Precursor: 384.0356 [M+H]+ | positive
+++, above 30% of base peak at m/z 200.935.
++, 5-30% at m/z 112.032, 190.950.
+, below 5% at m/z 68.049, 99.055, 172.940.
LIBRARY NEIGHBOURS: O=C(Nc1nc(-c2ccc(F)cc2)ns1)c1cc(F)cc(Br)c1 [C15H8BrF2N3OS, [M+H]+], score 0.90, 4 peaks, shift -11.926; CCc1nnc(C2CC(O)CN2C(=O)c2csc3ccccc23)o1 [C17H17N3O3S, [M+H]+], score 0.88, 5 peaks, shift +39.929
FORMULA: C15H15BrFN3O3
FRAGMENTS: 200.935 C7H3BrFO+, 68.049 C4H6N+
RDBE: 9
GROUPS: amide, alcohol, benzene ring, pyrrolidine, aryl fluoride, aryl bromide
SMILES: CCc1nnc(C2CC(O)CN2C(=O)c2cc(F)cc(Br)c2)o1
INSTRUMENT: Orbitrap ID-X
COLLISION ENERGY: NCE 60%
